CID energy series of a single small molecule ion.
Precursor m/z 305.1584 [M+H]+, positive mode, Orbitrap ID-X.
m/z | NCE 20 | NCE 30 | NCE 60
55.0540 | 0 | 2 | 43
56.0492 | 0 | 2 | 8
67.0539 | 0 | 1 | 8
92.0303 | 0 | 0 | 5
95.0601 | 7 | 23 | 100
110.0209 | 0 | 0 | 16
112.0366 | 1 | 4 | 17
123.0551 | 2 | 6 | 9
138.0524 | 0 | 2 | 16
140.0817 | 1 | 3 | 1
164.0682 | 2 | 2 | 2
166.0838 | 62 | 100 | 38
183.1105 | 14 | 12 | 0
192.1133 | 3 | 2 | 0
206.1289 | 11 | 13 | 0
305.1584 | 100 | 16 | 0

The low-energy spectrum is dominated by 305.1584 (C13H20F3N4O+), the high-energy spectrum by 95.0601 (C5H7N2+).
Which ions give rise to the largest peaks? 206.1289 C11H16N3O+; 183.1105 C7H14F3N2+; 166.0838 C7H11F3N+; 138.0524 C5H7F3N+; 112.0366 C3H5F3N+; 110.0209 C3H3F3N+; 95.0601 C5H7N2+; 55.0540 C4H7+
Which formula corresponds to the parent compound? C13H19F3N4O
Deduced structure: Cn1cc(CC(=O)NC2CCN(CC(F)(F)F)CC2)cn1
Which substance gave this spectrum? 2-(1-methyl-1H-pyrazol-4-yl)-N-[1-(2,2,2-trifluoroethyl)piperidin-4-yl]acetamide
